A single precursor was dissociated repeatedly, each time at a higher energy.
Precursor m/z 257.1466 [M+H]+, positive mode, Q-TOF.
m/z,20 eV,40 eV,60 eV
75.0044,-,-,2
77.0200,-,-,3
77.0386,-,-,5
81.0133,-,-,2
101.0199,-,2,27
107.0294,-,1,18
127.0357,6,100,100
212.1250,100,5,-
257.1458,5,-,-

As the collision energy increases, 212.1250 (C12H16F2N+) gives way to 127.0357 (C7H5F2+) as the dominant ion.
Empirical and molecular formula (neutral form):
C13H18F2N2O
Canonical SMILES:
CC(C)(C)C(NCc1cccc(F)c1F)C(N)=O
